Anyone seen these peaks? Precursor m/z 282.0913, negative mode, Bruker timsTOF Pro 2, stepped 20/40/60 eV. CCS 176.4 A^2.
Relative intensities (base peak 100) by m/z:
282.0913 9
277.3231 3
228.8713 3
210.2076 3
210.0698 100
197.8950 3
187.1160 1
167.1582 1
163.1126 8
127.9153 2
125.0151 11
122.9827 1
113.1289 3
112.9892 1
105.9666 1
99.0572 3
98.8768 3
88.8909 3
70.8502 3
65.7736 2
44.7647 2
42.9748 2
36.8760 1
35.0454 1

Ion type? [M-H]-
Molecular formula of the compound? C14H18ClNO3
SMILES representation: Cc1cccc(C(=O)N(CCC(=O)O)C(C)C)c1Cl
Library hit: 3-[1-(2-chloro-3-methylphenyl)-N-(propan-2-yl)formamido]propanoic acid
